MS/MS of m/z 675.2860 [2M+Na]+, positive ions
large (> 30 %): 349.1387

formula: C16H18N6O2
fragments: 349.1387 C16H18N6NaO2+
instrument: Bruker timsTOF Pro 2
collision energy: 40 eV
ccs: 238.9
